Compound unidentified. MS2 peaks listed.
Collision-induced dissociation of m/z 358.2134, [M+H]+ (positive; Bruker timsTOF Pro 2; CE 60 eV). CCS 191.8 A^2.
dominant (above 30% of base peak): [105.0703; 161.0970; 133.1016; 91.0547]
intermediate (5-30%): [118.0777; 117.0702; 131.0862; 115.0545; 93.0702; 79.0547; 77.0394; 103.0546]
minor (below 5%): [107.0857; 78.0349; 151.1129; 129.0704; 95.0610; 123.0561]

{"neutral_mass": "357.2052", "precursor_ion": "C20H28N3O3+", "fragments": "161.0970 C11H13O+; 133.1016 C10H13+; 131.0862 C10H11+; 118.0777 C9H10+; 117.0702 C9H9+; 115.0545 C9H7+; 79.0547 C6H7+; 77.0394 C6H5+", "diagnostic_ions": "77.0394 = phenyl", "formula": "C20H27N3O3", "rdbe": "9", "groups": "amide, benzene ring", "smiles": "CCc1noc(C2(NC(=O)c3cccc(C(C)(C)C)c3)CCOCC2)n1"}
